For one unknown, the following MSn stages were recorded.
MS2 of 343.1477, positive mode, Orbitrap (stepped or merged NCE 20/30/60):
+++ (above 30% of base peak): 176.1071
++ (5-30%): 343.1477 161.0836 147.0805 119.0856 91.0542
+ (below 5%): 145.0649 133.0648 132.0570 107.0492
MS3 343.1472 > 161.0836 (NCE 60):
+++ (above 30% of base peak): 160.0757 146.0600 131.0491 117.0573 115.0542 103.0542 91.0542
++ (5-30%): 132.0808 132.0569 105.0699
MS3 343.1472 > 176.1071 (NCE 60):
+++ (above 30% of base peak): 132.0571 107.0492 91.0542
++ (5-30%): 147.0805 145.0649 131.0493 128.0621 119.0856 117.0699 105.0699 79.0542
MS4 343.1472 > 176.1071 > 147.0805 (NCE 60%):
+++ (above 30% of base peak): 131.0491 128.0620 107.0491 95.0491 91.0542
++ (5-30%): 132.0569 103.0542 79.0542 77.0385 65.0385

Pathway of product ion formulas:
C19H23N2O2S+ -(C9H12NOS)-> C10H11NO+
C19H23N2O2S+ -(C8H9NOS)-> C11H14NO+ -(CH3N)-> C10H11O+
- Adduct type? [M+H]+
- Elemental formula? C19H22N2O2S
- Structure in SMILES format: C1CN(CC(=O)Nc2cccc(SC)c2)CCc2ccc(O)cc21
